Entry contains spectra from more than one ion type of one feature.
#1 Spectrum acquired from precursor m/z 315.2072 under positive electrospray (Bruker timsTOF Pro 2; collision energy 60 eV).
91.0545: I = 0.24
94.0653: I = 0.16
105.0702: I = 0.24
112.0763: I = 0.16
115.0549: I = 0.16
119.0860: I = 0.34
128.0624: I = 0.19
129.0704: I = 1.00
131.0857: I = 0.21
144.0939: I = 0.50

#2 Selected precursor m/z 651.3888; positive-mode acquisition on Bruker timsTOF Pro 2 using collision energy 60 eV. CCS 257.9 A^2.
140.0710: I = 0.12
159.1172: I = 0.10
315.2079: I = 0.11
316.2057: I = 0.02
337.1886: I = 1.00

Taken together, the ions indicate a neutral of 314.1999 from 315.2072 as [M+H]+; 314.1998 from 651.3888 as [2M+Na]+.
Formula: C19H26N2O2
Fragments: from the [M+H]+ precursor, 144.0939 C11H12+, 129.0704 C10H9+, 119.0860 C9H11+, 105.0702 C8H9+, 91.0545 C7H7+
Smiles: c1cc(C)c(C)cc1C1CCCN1C(=O)C1CCN(C)C(=O)C1
